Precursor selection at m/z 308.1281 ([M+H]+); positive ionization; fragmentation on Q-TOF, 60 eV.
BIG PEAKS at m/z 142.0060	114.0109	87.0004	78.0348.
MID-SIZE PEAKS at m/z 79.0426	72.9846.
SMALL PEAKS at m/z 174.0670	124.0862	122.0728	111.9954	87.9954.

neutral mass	307.1200
formula	C14H18ClN5O
groups	amide, aniline nitrogen, piperazine, pyrazole, aryl chloride
smiles	Cn1cc(N2CCN(C(=O)c3cc(Cl)cn3C)CC2)cn1
name	1-(4-chloro-1-methyl-1H-pyrrole-2-carbonyl)-4-(1-methyl-1H-pyrazol-4-yl)piperazine
